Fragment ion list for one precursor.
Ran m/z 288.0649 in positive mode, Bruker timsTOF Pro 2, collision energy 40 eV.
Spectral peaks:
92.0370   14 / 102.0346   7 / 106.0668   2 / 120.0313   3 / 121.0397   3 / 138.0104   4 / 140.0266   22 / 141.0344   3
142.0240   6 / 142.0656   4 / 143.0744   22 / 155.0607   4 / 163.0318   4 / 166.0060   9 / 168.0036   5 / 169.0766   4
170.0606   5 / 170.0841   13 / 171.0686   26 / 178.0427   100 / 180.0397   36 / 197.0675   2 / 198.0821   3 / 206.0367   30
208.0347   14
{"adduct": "[M+H]+", "formula": "C13H10ClN5O", "smiles": "Cc1cc(Cl)ccc1NC(=O)c1ccc2nnnn2c1"}
